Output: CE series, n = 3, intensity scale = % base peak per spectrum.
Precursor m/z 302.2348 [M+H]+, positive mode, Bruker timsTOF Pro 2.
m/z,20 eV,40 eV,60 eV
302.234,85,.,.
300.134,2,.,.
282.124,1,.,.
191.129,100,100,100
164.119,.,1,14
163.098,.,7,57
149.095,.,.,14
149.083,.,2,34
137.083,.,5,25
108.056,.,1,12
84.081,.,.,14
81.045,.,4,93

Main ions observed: 191.129 C10H15N4+, 164.119 C9H14N3+, 163.098 C8H11N4+, 149.095 C8H11N3+, 149.083 C7H9N4+, 137.083 C6H9N4+, 108.056 C5H6N3+, 84.081 C5H10N+. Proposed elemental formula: C17H27N5. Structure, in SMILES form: N(CC1CC=CCC1)CC1CCCN1c1cc(NC)ncn1.
